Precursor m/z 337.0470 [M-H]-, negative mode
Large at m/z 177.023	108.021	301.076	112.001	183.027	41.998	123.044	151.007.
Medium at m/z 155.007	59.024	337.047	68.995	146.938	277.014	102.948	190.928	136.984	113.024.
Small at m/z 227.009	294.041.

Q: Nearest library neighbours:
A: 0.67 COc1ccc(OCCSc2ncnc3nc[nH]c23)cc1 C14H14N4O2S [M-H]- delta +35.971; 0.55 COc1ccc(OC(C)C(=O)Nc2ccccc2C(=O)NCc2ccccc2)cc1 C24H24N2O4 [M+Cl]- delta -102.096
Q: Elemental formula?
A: C12H13F3N2O4S
Q: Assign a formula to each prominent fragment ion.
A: 294.041 C11H11F3NO3S-, 277.014 C11H8F3O3S-, 68.995 CF3-, 59.024 CH3N2O-, 41.998 CNO-
Q: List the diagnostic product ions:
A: 41.998 = cyanate
Q: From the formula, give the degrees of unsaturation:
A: 6
Q: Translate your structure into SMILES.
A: CCOC(=O)C1C(c2cccs2)NC(=O)NC1(O)C(F)(F)F
Q: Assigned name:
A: ethyl 4-hydroxy-2-oxo-6-(thiophen-2-yl)-4-(trifluoromethyl)hexahydropyrimidine-5-carboxylate
Q: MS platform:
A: Orbitrap ID-X
Q: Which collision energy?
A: NCE 20/30/60 merged
